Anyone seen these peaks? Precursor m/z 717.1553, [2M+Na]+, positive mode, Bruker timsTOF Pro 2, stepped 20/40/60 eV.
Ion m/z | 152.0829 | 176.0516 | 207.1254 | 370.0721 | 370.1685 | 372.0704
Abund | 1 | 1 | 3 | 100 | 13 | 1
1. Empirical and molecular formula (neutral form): C17H17NO5S
2. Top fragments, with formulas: 370.0721 C17H17NNaO5S+
3. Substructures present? amide, sulfone, benzene ring
4. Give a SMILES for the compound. O=C(c1cc2ccccc2oc1=O)N(C1CC1)C1CCS(=O)(=O)C1
